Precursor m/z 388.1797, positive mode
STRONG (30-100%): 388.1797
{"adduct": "[M+H]+", "formula": "C19H25N5O2S", "precursor_ion": "C19H26N5O2S+", "instrument": "Orbitrap ID-X", "collision_energy": "NCE 20%"}
